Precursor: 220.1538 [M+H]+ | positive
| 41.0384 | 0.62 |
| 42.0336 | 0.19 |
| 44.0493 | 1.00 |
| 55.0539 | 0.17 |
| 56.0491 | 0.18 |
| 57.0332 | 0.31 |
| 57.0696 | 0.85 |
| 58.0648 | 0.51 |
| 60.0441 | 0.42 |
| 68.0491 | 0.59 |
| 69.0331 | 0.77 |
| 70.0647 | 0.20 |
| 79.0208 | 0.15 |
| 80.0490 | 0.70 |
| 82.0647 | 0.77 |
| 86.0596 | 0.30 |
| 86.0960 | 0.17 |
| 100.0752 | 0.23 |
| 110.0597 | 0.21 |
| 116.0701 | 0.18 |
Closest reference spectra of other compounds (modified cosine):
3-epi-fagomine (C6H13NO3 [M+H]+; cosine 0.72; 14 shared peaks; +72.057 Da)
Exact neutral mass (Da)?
219.1471
Neutral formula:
C10H21NO4
Precursor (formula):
C10H22NO4+
Can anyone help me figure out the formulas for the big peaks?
82.0647 C5H8N+, 80.0490 C5H6N+, 69.0331 C4H5O+, 57.0696 C4H9+, 44.0493 C2H6N+
What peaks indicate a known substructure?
57.0696 = butyl cation
Based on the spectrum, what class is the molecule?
Organoheterocyclic compounds > Piperidines
SMILES:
CCCCN1CC(O)C(O)C(O)C1CO
Q: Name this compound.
Miglustat
Instrument:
Orbitrap ID-X
Which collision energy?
60% (normalized)
